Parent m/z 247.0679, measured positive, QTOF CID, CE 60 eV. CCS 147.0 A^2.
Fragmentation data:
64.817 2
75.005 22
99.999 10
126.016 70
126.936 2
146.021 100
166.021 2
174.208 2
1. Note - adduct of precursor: [M+H-NH3]+
2. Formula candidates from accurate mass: C13H11F2N3O (+0.6 ppm), C10H12F3N3O2 (-3.8 ppm), C16H10FN3 (+4.9 ppm), C9H18N3O2PS (+5.5 ppm), C7H14ClN7O2 (-9.8 ppm); 18 CHNOPSFCl formulas within 10 ppm
3. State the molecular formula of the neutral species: C10H12F3N3O2
4. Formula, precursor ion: C10H10F3N2O2+
5. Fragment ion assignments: 146.021 C6H3F3N+
6. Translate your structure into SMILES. NC(CO)CNC(=O)c1ccc(C(F)(F)F)cn1
